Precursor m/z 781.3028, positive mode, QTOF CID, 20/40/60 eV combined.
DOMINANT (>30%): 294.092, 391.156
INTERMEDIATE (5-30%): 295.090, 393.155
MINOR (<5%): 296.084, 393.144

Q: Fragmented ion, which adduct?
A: [2M+H]+
Q: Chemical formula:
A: C17H22N6O3S
Q: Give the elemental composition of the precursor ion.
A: C34H45N12O6S2+
Q: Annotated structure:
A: CCCn1c(CCC(=O)Nc2cc(C)n[nH]2)nc2cc(S(N)(=O)=O)ccc21
